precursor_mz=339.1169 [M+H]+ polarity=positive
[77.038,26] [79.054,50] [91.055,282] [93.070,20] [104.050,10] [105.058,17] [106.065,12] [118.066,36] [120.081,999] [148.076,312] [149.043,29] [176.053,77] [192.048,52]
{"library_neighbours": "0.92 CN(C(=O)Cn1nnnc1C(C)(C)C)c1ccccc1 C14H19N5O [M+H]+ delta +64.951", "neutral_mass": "338.1089", "candidate_formulas": "C19H18N2O2S (+2.1 ppm), C16H14N6O3 (-9.2 ppm), C15H22Cl2F2N2 (-9.4 ppm); 80 CHNOPSFCl formulas within 10 ppm", "formula": "C19H18N2O2S", "precursor_ion": "C19H19N2O2S+", "smiles": "Cc1ccc(-c2csc(=O)n2CC(=O)N(C)c2ccccc2)cc1", "instrument": "Bruker timsTOF Pro 2", "collision_energy": "40 eV", "ccs": "182.8"}
